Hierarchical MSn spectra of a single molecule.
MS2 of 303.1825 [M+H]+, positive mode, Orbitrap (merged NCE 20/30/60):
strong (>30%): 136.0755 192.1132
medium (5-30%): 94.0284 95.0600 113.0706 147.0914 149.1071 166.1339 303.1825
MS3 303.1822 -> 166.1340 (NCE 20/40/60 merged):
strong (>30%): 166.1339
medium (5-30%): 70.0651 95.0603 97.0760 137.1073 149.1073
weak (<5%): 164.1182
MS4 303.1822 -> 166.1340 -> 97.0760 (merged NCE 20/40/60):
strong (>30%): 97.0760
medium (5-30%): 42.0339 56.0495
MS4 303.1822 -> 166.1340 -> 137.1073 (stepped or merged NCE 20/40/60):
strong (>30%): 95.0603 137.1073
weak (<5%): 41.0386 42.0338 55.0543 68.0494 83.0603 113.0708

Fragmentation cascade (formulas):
C16H23N4O2+ -(C7H7NO2)-> C9H16N3+ -(C4H7N)-> C5H9N2+
C16H23N4O2+ -(C7H7NO2)-> C9H16N3+ -(CH3N)-> C8H13N2+
formula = C16H22N4O2
smiles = c1c(C2CCCN(C(=O)NCCc3ccco3)C2)n[nH]c1C
